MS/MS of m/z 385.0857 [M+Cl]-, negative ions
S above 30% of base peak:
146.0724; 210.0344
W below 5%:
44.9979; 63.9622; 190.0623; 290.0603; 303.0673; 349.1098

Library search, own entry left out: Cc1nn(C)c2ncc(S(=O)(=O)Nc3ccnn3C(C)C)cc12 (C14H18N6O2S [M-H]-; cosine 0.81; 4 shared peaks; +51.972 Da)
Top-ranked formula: C14H18N6O3S
Structure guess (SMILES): COCCn1cc(NS(=O)(=O)c2cnc3c(c2)c(C)nn3C)cn1
Which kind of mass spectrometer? Orbitrap ID-X
Which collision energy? 60% (normalized)
